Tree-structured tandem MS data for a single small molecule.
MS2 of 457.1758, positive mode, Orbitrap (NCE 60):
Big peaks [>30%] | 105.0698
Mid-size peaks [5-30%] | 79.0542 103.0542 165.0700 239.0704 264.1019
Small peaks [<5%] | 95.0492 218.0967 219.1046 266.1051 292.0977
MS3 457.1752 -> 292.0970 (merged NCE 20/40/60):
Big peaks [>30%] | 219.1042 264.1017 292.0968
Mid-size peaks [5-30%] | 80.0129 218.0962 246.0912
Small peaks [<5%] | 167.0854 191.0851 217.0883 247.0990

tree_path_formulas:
C27H25N2O5+ -(C9H11NO2)-> C18H14NO3+
Precursor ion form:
[M+H]+
Neutral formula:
C27H24N2O5
To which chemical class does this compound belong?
Benzenoids > Benzene and substituted derivatives > Biphenyls and derivatives
Report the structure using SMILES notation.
c1(C(C)OC(=O)Nc2c(C)noc2-c2ccc(-c3ccc(CC(=O)O)cc3)cc2)ccccc1
